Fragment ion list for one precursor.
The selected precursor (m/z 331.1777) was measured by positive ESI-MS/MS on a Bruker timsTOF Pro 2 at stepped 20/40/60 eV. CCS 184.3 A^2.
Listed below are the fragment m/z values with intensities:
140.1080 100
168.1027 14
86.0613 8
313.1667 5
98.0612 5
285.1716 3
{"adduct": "[M+H]+", "formula": "C17H22N4O3", "groups": "amide, lactam, furan, pyrazole", "smiles": "Cc1ccc(-c2cc(NC(=O)C(C(C)C)N3CCCC3=O)[nH]n2)o1"}
